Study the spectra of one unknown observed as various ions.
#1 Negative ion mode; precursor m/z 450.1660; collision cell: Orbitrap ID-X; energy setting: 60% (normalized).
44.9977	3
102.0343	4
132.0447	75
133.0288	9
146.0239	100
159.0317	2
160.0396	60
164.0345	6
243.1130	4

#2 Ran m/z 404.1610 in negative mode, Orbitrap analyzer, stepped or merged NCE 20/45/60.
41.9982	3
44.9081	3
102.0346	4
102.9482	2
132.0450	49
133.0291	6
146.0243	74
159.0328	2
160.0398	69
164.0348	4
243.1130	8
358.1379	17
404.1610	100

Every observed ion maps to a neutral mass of 405.1678 from 450.1660 as [M+HCOO]-; 405.1683 from 404.1610 as [M-H]-.
1. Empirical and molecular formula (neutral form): C23H23N3O4
2. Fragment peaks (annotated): from the [M+HCOO]- precursor, 160.0396 C9H6NO2-; 146.0239 C8H4NO2-; 133.0288 C8H5O2-; 132.0447 C8H6NO-; 102.0343 C7H4N-
3. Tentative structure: CC(C)CN1C(=O)CCc2cc(NC(=O)CN3C(=O)c4ccccc4C3=O)ccc21
